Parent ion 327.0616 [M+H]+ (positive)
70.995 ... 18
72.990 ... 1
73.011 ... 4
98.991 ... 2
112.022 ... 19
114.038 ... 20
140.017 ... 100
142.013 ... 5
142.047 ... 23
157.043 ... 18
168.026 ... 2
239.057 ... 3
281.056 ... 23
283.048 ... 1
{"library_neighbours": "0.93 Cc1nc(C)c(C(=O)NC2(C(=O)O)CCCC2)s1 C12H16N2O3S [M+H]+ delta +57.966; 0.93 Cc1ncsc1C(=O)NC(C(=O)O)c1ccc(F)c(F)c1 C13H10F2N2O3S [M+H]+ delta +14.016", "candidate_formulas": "C12H6F4N6O (+1.2 ppm), C14H12F2N2O3S (+2.0 ppm), C12H9F3N6S (-5.6 ppm); 102 CHNOPSFCl formulas within 10 ppm", "formula": "C14H12F2N2O3S", "fragments": "281.056 C13H11F2N2OS+, 142.047 C7H6F2N+, 140.017 C6H6NOS+, 114.038 C5H8NS+, 112.022 C5H6NS+", "neutral_losses": "CH2O2 (formic acid (or H2O + CO)) to 281.056", "smiles": "Cc1nc(C)c(C(=O)NC(C(=O)O)c2ccc(F)c(F)c2)s1", "instrument": "Bruker timsTOF Pro 2", "collision_energy": "40 eV", "ccs": "177.8"}
